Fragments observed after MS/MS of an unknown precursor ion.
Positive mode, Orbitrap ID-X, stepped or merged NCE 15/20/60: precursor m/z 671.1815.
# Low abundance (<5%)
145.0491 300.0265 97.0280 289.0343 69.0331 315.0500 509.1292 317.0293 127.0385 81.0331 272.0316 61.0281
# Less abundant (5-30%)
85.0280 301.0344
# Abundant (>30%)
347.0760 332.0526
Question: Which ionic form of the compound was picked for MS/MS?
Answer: [M+H]+
Question: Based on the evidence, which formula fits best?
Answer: C29H34O18
Question: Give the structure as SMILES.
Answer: O(C)c1cc(-c2oc3c(OC)c(O)cc(O)c3c(=O)c2OC2OC(CO)C(O)C(O)C2OC2OC(CO)C(O)C(O)C2O)ccc1O
Question: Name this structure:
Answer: Limocitrin 3-O-sophoroside
Question: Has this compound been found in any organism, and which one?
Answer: Paeonia tenuifolia
